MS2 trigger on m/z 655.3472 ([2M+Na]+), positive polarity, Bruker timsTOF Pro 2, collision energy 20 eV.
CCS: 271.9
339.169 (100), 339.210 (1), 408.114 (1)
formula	C18H24N2O3
